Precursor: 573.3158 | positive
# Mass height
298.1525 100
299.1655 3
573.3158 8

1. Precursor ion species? [2M+Na]+
2. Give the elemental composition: C15H21N3O2
3. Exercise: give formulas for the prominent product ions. 298.1525 C15H21N3NaO2+
4. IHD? 7
5. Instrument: Bruker timsTOF Pro 2
6. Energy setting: 20 eV
7. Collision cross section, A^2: 252.3
